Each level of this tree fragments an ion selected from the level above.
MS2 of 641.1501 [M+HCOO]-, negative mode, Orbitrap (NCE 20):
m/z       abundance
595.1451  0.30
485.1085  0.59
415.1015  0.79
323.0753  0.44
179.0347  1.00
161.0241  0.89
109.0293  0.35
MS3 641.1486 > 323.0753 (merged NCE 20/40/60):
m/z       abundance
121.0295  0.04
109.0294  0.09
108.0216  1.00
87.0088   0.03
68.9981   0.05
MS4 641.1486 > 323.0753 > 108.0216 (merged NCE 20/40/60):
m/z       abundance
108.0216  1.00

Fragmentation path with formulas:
C31H29O15- -(C16H14O7)-> C15H15O8- -(C9H11O6)-> C6H4O2-
FORMULA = C30H28O13
SMILES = O=C1C=CC(O)(C=CC(=O)OCC2OC(Oc3ccc(O)cc3)C(O)C(OC(=O)C=CC3(O)C=CC(=O)C=C3)C2O)C=C1
